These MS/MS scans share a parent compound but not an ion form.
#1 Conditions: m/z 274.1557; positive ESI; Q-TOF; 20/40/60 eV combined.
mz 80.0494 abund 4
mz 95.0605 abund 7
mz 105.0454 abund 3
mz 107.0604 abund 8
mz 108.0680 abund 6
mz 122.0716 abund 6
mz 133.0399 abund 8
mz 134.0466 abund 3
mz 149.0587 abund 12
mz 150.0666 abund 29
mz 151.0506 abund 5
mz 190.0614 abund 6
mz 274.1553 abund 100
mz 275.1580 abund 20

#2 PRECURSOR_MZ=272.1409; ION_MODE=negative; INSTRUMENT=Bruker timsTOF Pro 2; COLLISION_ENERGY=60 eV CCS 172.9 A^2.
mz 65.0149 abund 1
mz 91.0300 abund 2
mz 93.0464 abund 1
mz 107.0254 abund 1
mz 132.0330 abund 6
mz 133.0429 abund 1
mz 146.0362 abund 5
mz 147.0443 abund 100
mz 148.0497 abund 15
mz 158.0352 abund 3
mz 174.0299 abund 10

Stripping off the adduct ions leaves 273.1484 from 274.1557 as [M+H]+, 273.1482 from 272.1409 as [M-H]-.
1. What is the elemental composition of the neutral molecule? C15H19N3O2
2. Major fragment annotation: from the [M-H]- precursor, 174.0299 C8H4N3O2-; 146.0362 C7H4N3O-; 132.0330 C7H4N2O-
3. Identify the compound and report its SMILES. O=C(CC1CCCCC1)Nc1ccc2[nH]c(=O)[nH]c2c1
